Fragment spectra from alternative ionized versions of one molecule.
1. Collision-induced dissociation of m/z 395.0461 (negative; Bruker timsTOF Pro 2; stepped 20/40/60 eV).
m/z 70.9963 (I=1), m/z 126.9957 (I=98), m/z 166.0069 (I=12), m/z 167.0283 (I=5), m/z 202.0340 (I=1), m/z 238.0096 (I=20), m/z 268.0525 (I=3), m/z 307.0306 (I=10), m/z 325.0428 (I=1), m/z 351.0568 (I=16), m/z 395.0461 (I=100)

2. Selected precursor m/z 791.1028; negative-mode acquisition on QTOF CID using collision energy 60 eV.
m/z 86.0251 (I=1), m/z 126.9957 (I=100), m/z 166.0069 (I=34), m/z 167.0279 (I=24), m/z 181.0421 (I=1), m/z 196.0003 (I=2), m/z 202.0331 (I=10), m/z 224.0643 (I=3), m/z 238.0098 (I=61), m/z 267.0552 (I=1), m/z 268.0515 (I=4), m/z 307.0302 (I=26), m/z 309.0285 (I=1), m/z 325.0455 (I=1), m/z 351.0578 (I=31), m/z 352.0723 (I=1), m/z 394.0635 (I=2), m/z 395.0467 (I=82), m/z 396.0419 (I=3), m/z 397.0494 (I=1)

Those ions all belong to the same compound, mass 396.0534 from 395.0461 as [M-H]-; 396.0550 from 791.1028 as [2M-H]-.
{"formula": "C17H17ClN2O5S", "fragments": "from the [2M-H]- precursor, 238.0098 C11H9ClNOS-, 202.0331 C11H8NOS-, 167.0279 C7H7N2OS-, 126.9957 C6H4ClO-", "smiles": "Cc1nc(COc2ccc(Cl)cc2)sc1C(=O)N1CCOC(C(=O)O)C1"}
